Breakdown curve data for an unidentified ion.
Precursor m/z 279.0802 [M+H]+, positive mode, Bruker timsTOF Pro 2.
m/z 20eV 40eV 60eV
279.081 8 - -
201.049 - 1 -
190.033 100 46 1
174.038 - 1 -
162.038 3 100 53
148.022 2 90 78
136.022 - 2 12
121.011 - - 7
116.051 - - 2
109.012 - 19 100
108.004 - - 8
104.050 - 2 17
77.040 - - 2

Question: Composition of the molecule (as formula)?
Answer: C13H14N2O3S
Question: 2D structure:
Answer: COC(=O)CNC(=O)CCc1nc2ccccc2s1
